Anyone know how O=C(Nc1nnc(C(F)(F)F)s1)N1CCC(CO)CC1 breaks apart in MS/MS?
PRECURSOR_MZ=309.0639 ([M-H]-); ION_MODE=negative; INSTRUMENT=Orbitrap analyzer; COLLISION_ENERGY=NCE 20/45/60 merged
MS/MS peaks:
41.0141	68
41.9981	149
109.0014	188
112.0763	25
167.9844	25
182.0928	573
309.0638	1000
